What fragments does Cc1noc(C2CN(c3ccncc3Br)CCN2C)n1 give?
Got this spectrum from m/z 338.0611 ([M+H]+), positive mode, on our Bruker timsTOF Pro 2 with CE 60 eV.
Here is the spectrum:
m/z        Abundance  Ion
--------------------------------
79.042     167        C5H5N+
82.066     227        C5H8N+
119.061    214        C7H7N2+
132.056    208        C7H6N3+
132.069    217        C8H8N2+
157.960    209        C5H5BrN+
170.968    260
184.971    1000       C6H6BrN2+
